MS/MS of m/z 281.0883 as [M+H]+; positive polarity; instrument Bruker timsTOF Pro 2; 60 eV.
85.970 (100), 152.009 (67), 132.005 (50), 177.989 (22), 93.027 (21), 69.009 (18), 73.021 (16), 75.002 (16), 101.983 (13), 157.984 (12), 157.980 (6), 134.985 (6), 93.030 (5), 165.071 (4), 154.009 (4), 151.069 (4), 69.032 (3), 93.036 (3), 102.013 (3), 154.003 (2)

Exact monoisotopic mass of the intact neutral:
280.0806
Candidate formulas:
C9H14F2N4O2S (+1.7 ppm), C12H8N8O (-3.9 ppm), C10H17ClN2O5 (-5.6 ppm), C10H15F2N2O3P (+7.8 ppm), C11H12F4N2O2 (-8.8 ppm); 34 CHNOPSFCl formulas within 10 ppm
Empirical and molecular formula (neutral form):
C9H14F2N4O2S
Looking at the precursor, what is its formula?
C9H15F2N4O2S+
What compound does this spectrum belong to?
1-[5-(difluoromethyl)-1,3,4-thiadiazol-2-yl]-3-(2-hydroxy-3-methylbutyl)urea
Write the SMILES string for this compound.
CC(C)C(O)CNC(=O)Nc1nnc(C(F)F)s1
